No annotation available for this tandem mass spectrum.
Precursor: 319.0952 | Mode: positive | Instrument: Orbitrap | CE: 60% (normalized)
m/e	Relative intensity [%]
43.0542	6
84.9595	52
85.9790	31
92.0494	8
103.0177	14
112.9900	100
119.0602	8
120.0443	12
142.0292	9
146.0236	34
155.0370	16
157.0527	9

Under [M+H]+, neutral M equals 319.0952 - 1.0073 = 318.0879 Da.
Formula: C15H15ClN4O2, -1.4 ppm, RDBE 10 (one of 40 candidates at 5 ppm).
Assign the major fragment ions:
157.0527 C7H10ClN2+, loss of C8H6N2O2
155.0370 C7H8ClN2+, loss of C8H8N2O2
146.0236 C8H4NO2+, loss of C7H12ClN3
120.0443 C7H6NO+, loss of C8H10ClN3O
112.9900 C4H2ClN2+, loss of C11H14N2O2
103.0177 C7H3O+, loss of C8H13ClN4O
92.0494 C6H6N+, loss of C9H10ClN3O2
Conclusion: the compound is CC(C)c1ncc(Cl)c(C(=O)Nc2ccc(C(N)=O)cc2)n1, formula C15H15ClN4O2.
